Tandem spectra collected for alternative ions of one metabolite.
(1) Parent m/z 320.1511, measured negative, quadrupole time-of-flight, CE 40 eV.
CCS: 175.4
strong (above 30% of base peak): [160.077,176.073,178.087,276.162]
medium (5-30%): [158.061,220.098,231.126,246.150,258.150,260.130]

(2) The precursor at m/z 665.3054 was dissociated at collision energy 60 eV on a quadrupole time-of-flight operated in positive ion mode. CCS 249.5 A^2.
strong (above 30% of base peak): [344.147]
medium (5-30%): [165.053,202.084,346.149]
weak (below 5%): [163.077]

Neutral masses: 321.1584 from 320.1511 as [M-H]-; 321.1581 from 665.3054 as [2M+Na]+.
FORMULA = C17H23NO5
FRAGMENTS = from the [M-H]- precursor, 276.162 C16H22NO3-, 260.130 C15H18NO3-, 178.087 C10H12NO2-, 176.073 C10H10NO2-, 160.077 C10H10NO-
SMILES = CC(C)(CC(=O)O)CC(=O)NCc1ccc2c(c1)OCCCO2
